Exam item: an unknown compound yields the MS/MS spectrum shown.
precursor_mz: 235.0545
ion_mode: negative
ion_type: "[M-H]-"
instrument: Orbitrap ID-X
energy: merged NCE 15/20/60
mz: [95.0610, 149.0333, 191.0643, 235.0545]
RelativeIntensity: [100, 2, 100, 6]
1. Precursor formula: C11H11N2O2S-
2. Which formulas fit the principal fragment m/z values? 191.0643 C10H11N2S-, 95.0610 C5H7N2-
3. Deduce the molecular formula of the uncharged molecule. C11H12N2O2S
4. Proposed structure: Cc1cc(C)n(Cc2csc(C(=O)O)c2)n1
